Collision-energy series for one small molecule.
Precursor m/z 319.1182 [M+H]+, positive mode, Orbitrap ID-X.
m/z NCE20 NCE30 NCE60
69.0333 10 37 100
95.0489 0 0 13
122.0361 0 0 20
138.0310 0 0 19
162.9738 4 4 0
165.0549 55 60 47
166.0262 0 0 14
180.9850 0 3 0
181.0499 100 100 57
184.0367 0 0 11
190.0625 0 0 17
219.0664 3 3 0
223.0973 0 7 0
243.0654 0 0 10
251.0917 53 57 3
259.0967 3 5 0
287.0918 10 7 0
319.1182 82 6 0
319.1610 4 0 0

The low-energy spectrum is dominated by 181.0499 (C9H9O4+), the high-energy spectrum by 69.0333 (C4H5O+).
- Can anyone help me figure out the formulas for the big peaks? 287.0918 C16H15O5+; 251.0917 C13H15O5+; 190.0625 C11H10O3+; 181.0499 C9H9O4+; 166.0262 C8H6O4+; 165.0549 C9H9O3+; 138.0310 C7H6O3+; 122.0361 C7H6O2+
- Neutral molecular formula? C17H18O6
- Class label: Organoheterocyclic compounds > Benzofurans
- Write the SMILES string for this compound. COC1=CC(=O)CC(C)C12Oc1cc(OC)cc(OC)c1C2=O
- Putative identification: Dechlorogriseofulvin
